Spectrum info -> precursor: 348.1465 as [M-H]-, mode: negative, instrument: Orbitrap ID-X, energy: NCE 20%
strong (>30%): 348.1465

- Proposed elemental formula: C19H19N5O2
- What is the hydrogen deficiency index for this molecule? 13
